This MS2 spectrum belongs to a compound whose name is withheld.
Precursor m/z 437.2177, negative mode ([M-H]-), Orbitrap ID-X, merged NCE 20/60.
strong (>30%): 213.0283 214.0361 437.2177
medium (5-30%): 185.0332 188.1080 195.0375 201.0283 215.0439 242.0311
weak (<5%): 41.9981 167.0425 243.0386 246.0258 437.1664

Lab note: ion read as [M-H]-, so M = 437.2177 + 1.0073 = 438.2250 Da.
Elemental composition C22H29F3N4O2 (+1.6 ppm, RDBE 9), picked from 57 formulas within 5 ppm.
The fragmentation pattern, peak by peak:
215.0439 C9H6F3N2O-, loss of C13H22N2O
214.0361 C9H5F3N2O-, loss of C13H23N2O
213.0283 C9H4F3N2O-, loss of C13H24N2O
201.0283 C8H4F3N2O-, loss of C14H24N2O
195.0375 C9H5F2N2O-, loss of C13H23FN2O
Substructure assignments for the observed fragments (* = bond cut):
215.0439 *N1CC(=O)Nc2cc(C(F)(F)F)ccc21
214.0361 *N1CC(=O)Nc2cc(C(F)(F)F)ccc21
213.0283 *N1CC(=O)Nc2cc(C(F)(F)F)ccc21
The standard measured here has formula C22H29F3N4O2 and structure CC(C(=O)N1CC(=O)Nc2cc(C(F)(F)F)ccc21)N1CCCC2(CCN(C)CC2)C1.
